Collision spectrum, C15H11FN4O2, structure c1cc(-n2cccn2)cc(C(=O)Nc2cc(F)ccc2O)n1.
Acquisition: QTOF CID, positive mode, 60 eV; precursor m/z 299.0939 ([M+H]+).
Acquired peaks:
76.0186 100 "C5H2N+"
144.0562 59 "C8H6N3+"
69.0452 30 "C3H5N2+"
117.0454 24
90.0342 17 "C6H4N+"
75.0107 10
214.0539 6 "C12H7FN2O+"
186.0358 3
89.0393 3
187.0416 3
186.0598 3 "C11H7FN2+"
83.0295 3 "C5H4F+"
159.0484 2
143.0478 2
Collision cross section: 167.1
